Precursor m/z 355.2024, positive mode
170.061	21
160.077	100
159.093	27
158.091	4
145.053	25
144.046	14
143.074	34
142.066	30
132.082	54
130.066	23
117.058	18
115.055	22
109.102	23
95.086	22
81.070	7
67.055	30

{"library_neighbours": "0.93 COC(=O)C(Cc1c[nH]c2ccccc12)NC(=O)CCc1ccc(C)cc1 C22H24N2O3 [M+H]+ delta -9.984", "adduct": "[M+H]+", "formula": "C21H26N2O3", "precursor_ion": "C21H27N2O3+", "diagnostic_ions": "159.093 = tryptophan immonium; 130.066 = indolylmethyl (quinolinium)", "smiles": "COC(=O)C(Cc1c[nH]c2ccccc12)NC(=O)CC1CC2CCC1C2", "instrument": "Bruker timsTOF Pro 2", "collision_energy": "60 eV", "ccs": "182.5"}
